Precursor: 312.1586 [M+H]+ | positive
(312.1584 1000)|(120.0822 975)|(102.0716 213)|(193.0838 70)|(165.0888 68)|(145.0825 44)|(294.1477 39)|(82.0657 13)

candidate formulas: C14H21F4NO2 (+1.5 ppm), C17H23F2NS (-1.9 ppm), C19H21NO3 (-2.6 ppm), C10H23FN5O3P (-3.0 ppm); 29 CHNOPSFCl formulas within 10 ppm
formula: C14H21F4NO2
groups: amide; alcohol; pyrrolidine; trifluoromethyl
smiles: FC(F)(F)C1CCC(CC(=O)N2CC(F)CC2CO)CC1
instrument: Bruker timsTOF Pro 2
collision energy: 20 eV
ccs: 169.4
